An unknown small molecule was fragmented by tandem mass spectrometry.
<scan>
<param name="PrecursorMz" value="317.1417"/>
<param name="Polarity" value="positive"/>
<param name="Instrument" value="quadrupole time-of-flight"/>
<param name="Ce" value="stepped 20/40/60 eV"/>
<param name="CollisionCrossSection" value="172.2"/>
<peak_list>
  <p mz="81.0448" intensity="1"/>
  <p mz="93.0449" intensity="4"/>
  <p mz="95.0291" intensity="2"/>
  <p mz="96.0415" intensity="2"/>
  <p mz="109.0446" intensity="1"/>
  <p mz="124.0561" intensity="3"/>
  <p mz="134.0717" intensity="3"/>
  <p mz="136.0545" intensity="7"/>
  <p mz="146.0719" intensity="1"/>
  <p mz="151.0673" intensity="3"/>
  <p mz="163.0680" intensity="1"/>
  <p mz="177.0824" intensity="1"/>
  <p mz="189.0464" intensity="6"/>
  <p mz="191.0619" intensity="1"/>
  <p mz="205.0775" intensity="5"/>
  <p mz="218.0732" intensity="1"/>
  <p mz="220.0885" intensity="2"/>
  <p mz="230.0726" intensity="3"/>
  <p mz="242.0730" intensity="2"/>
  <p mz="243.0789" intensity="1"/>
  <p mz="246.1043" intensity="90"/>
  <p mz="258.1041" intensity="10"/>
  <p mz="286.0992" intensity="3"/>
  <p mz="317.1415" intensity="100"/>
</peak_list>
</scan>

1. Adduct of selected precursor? [M+H]+
2. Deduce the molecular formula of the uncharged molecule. C16H17FN4O2
3. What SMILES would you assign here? CN1CCC(N(C)c2nccc(Oc3ccc(F)cc3)n2)C1=O
